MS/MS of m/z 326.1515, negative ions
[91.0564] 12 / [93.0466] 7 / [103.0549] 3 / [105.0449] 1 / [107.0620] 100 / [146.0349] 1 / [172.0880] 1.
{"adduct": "[M-H]-", "neutral_mass": "327.1583", "candidate_formulas": "C18H21N3O3 (+1.5 ppm), C10H25N5O5S (+3.5 ppm), C12H22N7O2P (+4.6 ppm), C13H27FNO5P (-7.1 ppm), C16H20F3N3O (+9.0 ppm); 36 CHNOPSFCl formulas within 10 ppm", "formula": "C18H21N3O3", "precursor_ion": "C18H20N3O3-", "fragments": "107.0620 C6H7N2-; 93.0466 C5H5N2-; 91.0564 C7H7-", "smiles": "CCN(C(=O)c1cnc2n1CCC2)C(Cc1ccccc1)C(=O)O", "instrument": "Bruker timsTOF Pro 2", "collision_energy": "60 eV", "ccs": "176.6"}
